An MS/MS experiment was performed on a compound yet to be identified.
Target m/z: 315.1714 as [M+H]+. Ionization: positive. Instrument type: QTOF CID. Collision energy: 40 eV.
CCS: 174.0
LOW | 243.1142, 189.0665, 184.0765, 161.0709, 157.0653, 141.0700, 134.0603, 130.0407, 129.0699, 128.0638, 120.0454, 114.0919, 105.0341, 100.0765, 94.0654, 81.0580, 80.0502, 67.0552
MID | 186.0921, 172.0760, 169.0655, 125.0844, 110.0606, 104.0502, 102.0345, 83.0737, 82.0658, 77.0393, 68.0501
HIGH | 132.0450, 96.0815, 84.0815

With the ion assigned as [M+H]+, the free molecule has mass 315.1714 - 1.0073 = 314.1641.
My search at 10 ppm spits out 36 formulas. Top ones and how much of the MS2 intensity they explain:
C11H22N8OS +1.3 ppm, 91%
C18H22N2O3 +3.4 ppm, 98%
C13H20F2N6O -8.1 ppm, 91%
C11H19FN8O2 +8.4 ppm, 95%
Most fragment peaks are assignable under C18H22N2O3, so it is kept (+3.4 ppm, RDBE 9).
Explained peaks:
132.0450 C8H6NO+, loss of C10H17NO2
125.0844 C7H11NO+, loss of C11H12NO2
104.0502 C7H6N+, loss of C11H17NO3
96.0815 C6H10N+, loss of C12H13NO3
84.0815 C5H10N+, loss of C13H13NO3; tetrahydropyridinium (piperidine type)
83.0737 C5H9N+, loss of C13H14NO3
82.0658 C5H8N+, loss of C13H15NO3
Fragments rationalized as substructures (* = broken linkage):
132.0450 *COc1ccccc1C#N
125.0844 *CC(=O)N1CCCC(*)C1
104.0502 *c1ccccc1C#N
84.0815 *C1CCCN(*)C1
The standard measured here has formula C18H22N2O3 and structure N#Cc1ccccc1OCC(=O)N1CCCC(OCC2CC2)C1.
